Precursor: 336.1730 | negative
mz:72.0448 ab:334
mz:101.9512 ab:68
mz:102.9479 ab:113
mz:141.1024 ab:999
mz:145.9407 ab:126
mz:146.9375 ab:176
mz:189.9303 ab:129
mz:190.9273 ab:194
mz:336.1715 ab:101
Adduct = [M-H]-
Neutral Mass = 337.1802
Candidate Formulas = C17H24FN3O3 (+0.3 ppm), C18H28NO3P (-1.2 ppm), C13H23N9S (+1.7 ppm), C12H25ClFN7O (+2.9 ppm), C10H21F2N9O2 (+4.9 ppm); 15 CHNOPSFCl formulas within 5 ppm
Formula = C17H24FN3O3
Rdbe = 7
Groups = amide; urea; benzene ring; piperidine; aryl fluoride
Smiles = CCOc1ccc(CNC(=O)N2CCCC(C(=O)NC)C2)cc1F
Instrument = Orbitrap ID-X
Collision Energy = merged NCE 15/20/60
